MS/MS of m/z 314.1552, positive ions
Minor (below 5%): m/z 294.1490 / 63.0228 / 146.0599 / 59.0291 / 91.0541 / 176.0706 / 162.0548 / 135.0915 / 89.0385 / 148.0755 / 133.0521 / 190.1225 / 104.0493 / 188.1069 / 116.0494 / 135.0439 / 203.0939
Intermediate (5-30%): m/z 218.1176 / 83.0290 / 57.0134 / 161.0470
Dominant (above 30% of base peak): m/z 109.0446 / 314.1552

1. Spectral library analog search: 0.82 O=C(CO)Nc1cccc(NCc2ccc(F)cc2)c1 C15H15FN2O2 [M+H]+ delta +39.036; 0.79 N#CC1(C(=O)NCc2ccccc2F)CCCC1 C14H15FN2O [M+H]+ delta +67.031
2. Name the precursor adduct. [M+H]+
3. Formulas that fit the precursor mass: C19H20FNO2 (+0.4 ppm), C13H26Cl2FN3 (-2.7 ppm), C14H21ClFN5 (+3.1 ppm), C16H21F2NO3 (-3.3 ppm), C22H19NO (+4.0 ppm); 16 CHNOPSFCl formulas within 5 ppm
4. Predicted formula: C19H20FNO2
5. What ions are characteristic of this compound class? 109.0446 = fluorobenzyl, 91.0541 = benzyl/tropylium
6. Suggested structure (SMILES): CCCOc1cccc2c1CCN(Cc1ccc(F)cc1)C2=O
7. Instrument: Orbitrap ID-X, MSn scans merged into one pseudo-MS2
8. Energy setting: stepped or merged NCE 20/30/40/60
